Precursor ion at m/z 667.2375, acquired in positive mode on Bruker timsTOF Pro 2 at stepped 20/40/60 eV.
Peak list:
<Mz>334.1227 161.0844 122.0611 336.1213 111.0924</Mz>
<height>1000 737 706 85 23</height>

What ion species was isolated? [2M+H]+. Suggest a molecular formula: C16H19N3O3S. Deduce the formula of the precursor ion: C32H39N6O6S2+. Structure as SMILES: C#CCOc1ccc(N(C)S(=O)(=O)c2cn(C(C)C)cn2)cc1.
